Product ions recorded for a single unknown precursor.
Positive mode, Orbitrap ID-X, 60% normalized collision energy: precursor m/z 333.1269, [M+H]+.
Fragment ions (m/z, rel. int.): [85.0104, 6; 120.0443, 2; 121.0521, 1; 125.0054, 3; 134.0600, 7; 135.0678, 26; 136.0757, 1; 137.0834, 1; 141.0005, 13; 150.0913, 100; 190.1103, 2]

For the [M+H]+ case the neutral comes to 333.1269 - 1.0073 = 332.1196 Da.
Got 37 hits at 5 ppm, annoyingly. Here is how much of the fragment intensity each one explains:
C17H20N2O3S +0.5 ppm, 100%
C10H20N8OS2 -1.6 ppm, 91%
C14H21FN2O4S -3.0 ppm, 100%
C12H21ClN6OS +3.1 ppm, 92%
C11H21N6O2PS +3.6 ppm, 100%
Equal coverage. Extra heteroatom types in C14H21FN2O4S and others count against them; C17H20N2O3S stands (+0.5 ppm, RDBE 9).
Taking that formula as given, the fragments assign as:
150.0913 C9H12NO+, loss of C8H9NO2S
141.0005 C6H5O2S+, loss of C11H16N2O
135.0678 C8H9NO+, loss of C9H12NO2S
134.0600 C8H8NO+, loss of C9H13NO2S
85.0104 C4H5S+, loss of C13H16N2O3
Fragment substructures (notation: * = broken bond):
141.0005 *Cc1ccsc1C(=O)O
85.0104 *c1ccsc1*
It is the C17H20N2O3S compound drawn as COc1ccccc1N1CCN(Cc2ccsc2C(=O)O)CC1.
